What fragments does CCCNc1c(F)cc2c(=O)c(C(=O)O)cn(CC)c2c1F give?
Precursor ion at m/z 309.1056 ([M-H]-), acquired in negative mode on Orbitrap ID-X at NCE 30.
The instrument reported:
+++ (> 30 %): m/z 245.109 [C14H14FN2O-] 217.078 309.105 [C15H15F2N2O3-] 196.064
++ (5–30 %): m/z 265.115 [C14H15F2N2O-] 162.036 207.037 [C10H5F2N2O-] 236.076 216.070 218.098 251.027 289.099 [C15H14FN2O3-] 230.085 [C13H11FN2O-] 195.056
+ (≤ 5 %): m/z 215.062 189.059
